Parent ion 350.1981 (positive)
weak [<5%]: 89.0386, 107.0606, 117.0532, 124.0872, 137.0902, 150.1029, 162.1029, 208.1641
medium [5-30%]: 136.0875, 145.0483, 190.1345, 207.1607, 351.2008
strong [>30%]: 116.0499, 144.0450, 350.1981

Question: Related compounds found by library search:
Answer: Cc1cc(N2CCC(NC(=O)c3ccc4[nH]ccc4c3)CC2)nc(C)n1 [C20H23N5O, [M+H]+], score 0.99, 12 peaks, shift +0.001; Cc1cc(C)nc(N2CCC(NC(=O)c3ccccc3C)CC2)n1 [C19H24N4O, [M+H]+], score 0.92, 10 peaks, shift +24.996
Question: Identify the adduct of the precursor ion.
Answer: [M+H]+
Question: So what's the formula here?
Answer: C20H23N5O
Question: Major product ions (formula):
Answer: 144.0450 C9H6NO+, 136.0875 C7H10N3+, 116.0499 C8H6N+
Question: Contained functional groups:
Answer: amide, benzene ring, indole, piperidine, pyrimidine
Question: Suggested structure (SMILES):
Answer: Cc1cc(N2CCC(NC(=O)c3ccc4cc[nH]c4c3)CC2)nc(C)n1
Question: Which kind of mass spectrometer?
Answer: Bruker timsTOF Pro 2
Question: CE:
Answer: 20/40/60 eV combined
Question: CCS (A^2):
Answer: 195.9
